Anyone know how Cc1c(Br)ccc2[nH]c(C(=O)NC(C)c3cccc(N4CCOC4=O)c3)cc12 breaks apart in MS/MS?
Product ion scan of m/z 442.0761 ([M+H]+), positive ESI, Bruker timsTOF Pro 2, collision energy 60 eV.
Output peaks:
| mass | rel. int. |
| ---: | ---: |
| 77.0400 | 0.17 |
| 91.0552 | 0.26 |
| 103.0550 | 0.21 |
| 104.0627 | 0.20 |
| 105.0708 | 0.20 |
| 117.0577 | 0.31 |
| 118.0657 | 0.65 |
| 130.0661 | 0.50 |
| 131.0738 | 1.00 |
| 144.0814 | 0.16 |
| 146.0972 | 0.50 |
| 190.0873 | 0.39 |
